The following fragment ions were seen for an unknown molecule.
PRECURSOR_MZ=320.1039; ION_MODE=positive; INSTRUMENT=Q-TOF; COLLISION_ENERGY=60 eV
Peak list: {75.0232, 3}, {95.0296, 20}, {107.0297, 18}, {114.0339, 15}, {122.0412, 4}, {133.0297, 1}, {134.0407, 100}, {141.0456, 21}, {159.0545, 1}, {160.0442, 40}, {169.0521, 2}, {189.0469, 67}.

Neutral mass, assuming [M+H]+: 320.1039 - 1.0073 = 319.0966 Da.
Formula: C15H14FN3O4, -0.7 ppm, RDBE 10 (one of 62 candidates at 10 ppm).
Main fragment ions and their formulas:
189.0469 C10H6FN2O+, loss of C5H9NO3
160.0442 C9H5FN2+, loss of C6H10NO4
95.0296 C6H4F+, loss of C9H11N3O4
75.0232 C6H3+, loss of C9H12FN3O4
Proposed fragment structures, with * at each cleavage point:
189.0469 *C(=O)c1ccn(-c2ccccc2F)n1
160.0442 *c1ccn(-c2ccccc2F)n1
95.0296 *c1ccccc1F
75.0232 *c1ccccc1*
Identified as 4-[1-(2-fluorophenyl)-1H-pyrazole-3-carbonyl]morpholine-2-carboxylic acid (C15H14FN3O4); SMILES: O=C(O)C1CN(C(=O)c2ccn(-c3ccccc3F)n2)CCO1
